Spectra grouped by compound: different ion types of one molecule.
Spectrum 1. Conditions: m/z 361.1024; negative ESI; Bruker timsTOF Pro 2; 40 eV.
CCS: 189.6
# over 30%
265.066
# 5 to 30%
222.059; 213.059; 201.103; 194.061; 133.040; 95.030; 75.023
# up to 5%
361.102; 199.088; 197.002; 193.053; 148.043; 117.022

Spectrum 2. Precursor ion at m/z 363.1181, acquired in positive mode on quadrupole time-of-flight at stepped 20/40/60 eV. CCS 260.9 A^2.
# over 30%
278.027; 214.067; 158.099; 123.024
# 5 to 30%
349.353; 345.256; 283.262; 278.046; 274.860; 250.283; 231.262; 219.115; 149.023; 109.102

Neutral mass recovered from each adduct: 362.1097 from 361.1024 as [M-H]-; 362.1108 from 363.1181 as [M+H]+.
- Neutral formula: C18H19FN2O3S
- Label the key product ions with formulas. from the [M-H]- precursor, 265.066 C12H13N2O3S-, 222.059 C11H12NO2S-, 194.061 C13H8NO-, 95.030 C6H4F-, 75.023 C6H3-
- Enter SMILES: O=C(Nc1ccc(S(=O)(=O)NC2CCCC2)cc1)c1ccccc1F
